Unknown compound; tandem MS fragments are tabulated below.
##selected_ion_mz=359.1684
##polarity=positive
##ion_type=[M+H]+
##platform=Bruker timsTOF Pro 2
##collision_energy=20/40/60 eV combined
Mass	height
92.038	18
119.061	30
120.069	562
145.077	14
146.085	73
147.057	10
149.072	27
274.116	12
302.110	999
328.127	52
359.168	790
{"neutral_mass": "358.1605", "precursor_ion": "C19H21F2N4O+", "fragments": "328.127 C18H16F2N3O+, 302.110 C16H14F2N3O+", "neutral_losses": "CH5N (methylamine) to 328.127", "formula": "C19H20F2N4O", "rdbe": "11", "groups": "amide, tertiary amine, aniline nitrogen, benzene ring, pyridine, piperazine, aryl fluoride", "smiles": "c1c(F)cc2c(c1F)CCN2C(=O)c1ccnc(N2CCN(C)CC2)c1"}
